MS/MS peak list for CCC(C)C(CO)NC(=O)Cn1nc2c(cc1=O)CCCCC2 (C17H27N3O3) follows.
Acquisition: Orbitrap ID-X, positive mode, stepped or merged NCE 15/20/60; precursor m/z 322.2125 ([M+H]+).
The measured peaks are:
- above 30% of base peak: 177.102 [C10H13N2O+] 205.097 [C11H13N2O2+] 304.202 [C17H26N3O2+]
- 5-30%: 55.054 [C4H7+] 149.107 [C9H13N2+] 204.113 [C11H14N3O+]
- below 5%: 195.113 322.213 [C17H28N3O3+]
